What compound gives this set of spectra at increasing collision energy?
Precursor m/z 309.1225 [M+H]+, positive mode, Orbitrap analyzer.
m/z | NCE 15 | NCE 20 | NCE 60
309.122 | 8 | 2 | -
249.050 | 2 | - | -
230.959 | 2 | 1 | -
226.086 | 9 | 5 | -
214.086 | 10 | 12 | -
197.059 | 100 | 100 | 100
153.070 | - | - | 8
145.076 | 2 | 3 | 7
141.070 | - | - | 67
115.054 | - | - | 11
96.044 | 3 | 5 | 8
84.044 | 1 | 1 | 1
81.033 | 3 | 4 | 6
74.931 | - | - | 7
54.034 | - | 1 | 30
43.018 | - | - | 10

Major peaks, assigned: 214.086 C13H12NO2+; 197.059 C13H9O2+; 141.070 C11H9+; 54.034 C3H4N+. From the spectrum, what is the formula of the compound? C18H16N2O3. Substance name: N-((5-methylisoxazol-4-yl)methyl)-4-phenoxybenzamide. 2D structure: c1cc(C(=O)NCc2cnoc2C)ccc1Oc1ccccc1.
